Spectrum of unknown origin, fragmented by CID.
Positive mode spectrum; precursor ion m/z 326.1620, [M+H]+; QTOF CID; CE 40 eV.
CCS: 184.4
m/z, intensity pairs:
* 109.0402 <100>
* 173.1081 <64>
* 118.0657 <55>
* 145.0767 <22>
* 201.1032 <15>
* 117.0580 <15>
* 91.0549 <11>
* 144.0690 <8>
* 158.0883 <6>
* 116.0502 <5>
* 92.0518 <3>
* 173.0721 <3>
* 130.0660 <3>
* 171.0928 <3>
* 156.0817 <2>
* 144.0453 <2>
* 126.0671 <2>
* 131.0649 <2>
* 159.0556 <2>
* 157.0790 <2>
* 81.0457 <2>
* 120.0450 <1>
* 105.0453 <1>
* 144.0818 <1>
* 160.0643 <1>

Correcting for [M+H]+, the parent compound comes out at 326.1620 - 1.0073 = 325.1547 Da.
There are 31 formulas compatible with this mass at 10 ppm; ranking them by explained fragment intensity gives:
C14H23N5O2S -7.8 ppm, 98%
C15H24N3O3P -2.5 ppm, 97%
C17H19N5O2 +2.6 ppm, 96%
Candidate C17H19N5O2 preferred (+2.6 ppm, RDBE 11); candidates such as C14H23N5O2S achieve the same coverage only with more heteroatom kinds.
Which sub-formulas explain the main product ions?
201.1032 C12H13N2O+, loss of C5H7N3O
173.1081 C11H13N2+, loss of C6H7N3O2
145.0767 C9H9N2+, loss of C8H11N3O2
144.0690 C9H8N2+, loss of C8H12N3O2
118.0657 C8H8N+, loss of C9H12N4O2
117.0580 C8H7N+, loss of C9H13N4O2
109.0402 C5H5N2O+, loss of C12H15N3O
Fragmentation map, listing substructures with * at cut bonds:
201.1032 *C1CC(=O)N(C2CC2)C1c1cccnc1
145.0767 *C(c1cccnc1)N(*)C1CC1
144.0690 *C(c1cccnc1)N(*)C1CC1
109.0402 *C(=O)c1cn(C)cn1
Here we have N-[(2S,3R)-1-cyclopropyl-5-oxo-2-(pyridin-3-yl)pyrrolidin-3-yl]-1-methyl-1H-imidazole-4-carboxamide, C17H19N5O2, whose SMILES is O=C(NC1CC(=O)N(C2CC2)C1c1cccnc1)c1cn(C)cn1.
